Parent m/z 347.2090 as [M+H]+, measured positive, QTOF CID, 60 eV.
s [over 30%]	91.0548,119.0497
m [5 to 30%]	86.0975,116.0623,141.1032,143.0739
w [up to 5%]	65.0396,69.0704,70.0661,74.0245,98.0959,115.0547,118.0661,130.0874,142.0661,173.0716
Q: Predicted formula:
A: C18H26N4O3
Q: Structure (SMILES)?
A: CCOCC(NC(=O)NCc1noc(-c2ccccc2C)n1)C(C)C
